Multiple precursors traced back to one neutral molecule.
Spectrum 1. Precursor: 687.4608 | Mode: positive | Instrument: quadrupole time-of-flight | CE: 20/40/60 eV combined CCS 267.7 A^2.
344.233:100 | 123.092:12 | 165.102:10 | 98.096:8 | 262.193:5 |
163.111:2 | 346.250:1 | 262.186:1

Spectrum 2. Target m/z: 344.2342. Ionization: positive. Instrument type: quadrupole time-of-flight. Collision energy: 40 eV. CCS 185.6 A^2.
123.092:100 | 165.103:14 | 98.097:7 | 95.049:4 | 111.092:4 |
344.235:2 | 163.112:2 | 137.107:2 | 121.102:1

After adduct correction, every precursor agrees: 343.2268 from 687.4608 as [2M+H]+, 343.2269 from 344.2342 as [M+H]+.
{"formula": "C20H29N3O2", "fragments": "from the [2M+H]+ precursor, 344.233 C20H30N3O2+; 262.193 C15H24N3O+; 165.102 C9H13N2O+; 123.092 C7H11N2+; 98.096 C6H12N+", "smiles": "Cc1ccc(C2CCCCCN2C(=O)CCc2c(C)nn(C)c2C)o1"}
